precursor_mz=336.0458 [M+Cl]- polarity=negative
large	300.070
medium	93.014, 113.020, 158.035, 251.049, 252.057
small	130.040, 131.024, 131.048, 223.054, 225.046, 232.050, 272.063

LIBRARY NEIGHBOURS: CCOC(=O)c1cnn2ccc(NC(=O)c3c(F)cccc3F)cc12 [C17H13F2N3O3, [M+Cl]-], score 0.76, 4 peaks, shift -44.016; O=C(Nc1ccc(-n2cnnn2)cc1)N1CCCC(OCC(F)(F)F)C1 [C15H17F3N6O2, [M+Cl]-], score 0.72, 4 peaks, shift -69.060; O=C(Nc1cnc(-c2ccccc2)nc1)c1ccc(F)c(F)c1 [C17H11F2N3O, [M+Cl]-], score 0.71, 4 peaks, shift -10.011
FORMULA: C14H9F2N5O
NEUTRAL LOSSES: ClH (hydrogen chloride) to 300.070
SMILES: c1cc(NC(=O)c2ccc(F)cc2F)ccc1-n1cnnn1
INSTRUMENT: Orbitrap ID-X
COLLISION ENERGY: NCE 15/20/60 merged
